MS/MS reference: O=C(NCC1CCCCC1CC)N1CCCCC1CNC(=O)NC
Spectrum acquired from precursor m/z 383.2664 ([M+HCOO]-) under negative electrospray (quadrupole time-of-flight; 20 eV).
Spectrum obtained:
383.2670	44
337.2602	100
280.2401	5
170.1291	44
CCS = 199.1
